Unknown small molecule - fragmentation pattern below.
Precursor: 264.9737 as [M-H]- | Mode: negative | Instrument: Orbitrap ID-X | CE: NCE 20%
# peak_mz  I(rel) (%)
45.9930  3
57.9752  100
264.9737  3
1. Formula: C10H6N2O3S2
2. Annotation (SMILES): O=C1NC(=S)SC1=Cc1ccccc1[N+](=O)[O-]
